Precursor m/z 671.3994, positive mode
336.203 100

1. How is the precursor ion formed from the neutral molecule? [2M+H]+
2. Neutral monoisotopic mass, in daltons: 335.1957
3. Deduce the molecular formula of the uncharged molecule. C16H25N5O3
4. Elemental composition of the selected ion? C32H51N10O6+
5. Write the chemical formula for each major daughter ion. 336.203 C16H26N5O3+
6. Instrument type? Bruker timsTOF Pro 2
7. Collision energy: 20 eV
8. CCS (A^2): 255.4
